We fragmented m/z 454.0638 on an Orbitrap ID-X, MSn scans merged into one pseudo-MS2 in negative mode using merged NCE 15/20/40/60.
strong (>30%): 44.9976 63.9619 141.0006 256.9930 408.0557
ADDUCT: [M+HCOO]-
CANDIDATE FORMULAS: C18H19NO6S2 (+0.5 ppm), C11H16F4N3O7P (-1.5 ppm), C24H9F2N3O2 (-1.7 ppm); 114 CHNOPSFCl formulas within 5 ppm
FORMULA: C18H19NO6S2
FRAGMENTS: 63.9619 O2S-, 44.9976 CHO2-
SMILES: O=S1(=O)CC(NCc2ccc3c(c2)OCO3)C(S(=O)(=O)c2ccccc2)C1
